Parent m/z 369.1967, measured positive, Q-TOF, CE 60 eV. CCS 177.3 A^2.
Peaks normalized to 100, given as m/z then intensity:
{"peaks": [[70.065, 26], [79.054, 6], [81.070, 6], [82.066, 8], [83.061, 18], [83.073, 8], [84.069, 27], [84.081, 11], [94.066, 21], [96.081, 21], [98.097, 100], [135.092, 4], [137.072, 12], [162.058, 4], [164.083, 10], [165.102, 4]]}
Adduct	[M+H]+
Candidate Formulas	C17H28N4O3S (+3.3 ppm), C17H28F4N2S (-4.1 ppm), C16H31Cl2FN4 (-4.2 ppm), C19H29ClN2O3 (+7.5 ppm), C15H27F3N4OS (+9.9 ppm); 52 CHNOPSFCl formulas within 10 ppm
Formula	C17H28N4O3S
Fragments	98.097 C6H12N+; 96.081 C6H10N+; 94.066 C6H8N+; 84.069 C4H8N2+; 70.065 C4H8N+
Smiles	C1CN(C(=O)C2(C#N)CCCC2)CCN1S(=O)(=O)N1CCCCCC1
